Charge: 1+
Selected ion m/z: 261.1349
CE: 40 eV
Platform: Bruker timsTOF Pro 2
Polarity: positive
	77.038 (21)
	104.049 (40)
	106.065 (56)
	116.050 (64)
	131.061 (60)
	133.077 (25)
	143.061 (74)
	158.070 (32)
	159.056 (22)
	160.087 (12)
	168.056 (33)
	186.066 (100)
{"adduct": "[M+H]+", "formula": "C13H16N4O2", "smiles": "O=C(NCCCO)Nc1cnn(-c2ccccc2)c1"}
